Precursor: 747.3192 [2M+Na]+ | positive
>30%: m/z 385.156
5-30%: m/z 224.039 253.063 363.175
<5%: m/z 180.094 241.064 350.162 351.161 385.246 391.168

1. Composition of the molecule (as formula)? C19H26N2O3S
2. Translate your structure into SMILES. C1CCC2C(C1)CCCN2S(=O)(=O)c1ccc(N2CCCC2=O)cc1
3. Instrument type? Bruker timsTOF Pro 2
4. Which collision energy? 60 eV
5. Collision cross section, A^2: 271.6
